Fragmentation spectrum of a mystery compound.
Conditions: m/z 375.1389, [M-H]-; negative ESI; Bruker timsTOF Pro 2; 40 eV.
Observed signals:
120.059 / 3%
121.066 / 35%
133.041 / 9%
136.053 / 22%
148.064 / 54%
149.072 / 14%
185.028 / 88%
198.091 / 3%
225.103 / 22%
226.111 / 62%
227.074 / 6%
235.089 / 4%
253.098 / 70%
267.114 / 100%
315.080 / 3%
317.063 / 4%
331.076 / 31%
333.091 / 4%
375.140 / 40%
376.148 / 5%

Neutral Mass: 376.1457
Precursor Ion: C19H23N2O4S-
Fragments: 185.028 C8H9O3S-; 148.064 C8H8N2O-; 121.066 C8H9O-
Formula: C19H24N2O4S
Rdbe: 9
Groups: amide, aniline nitrogen, sulfonamide, benzene ring
Smiles: CCCOc1cc(C)c(C)cc1S(=O)(=O)Nc1ccc(NC(C)=O)cc1
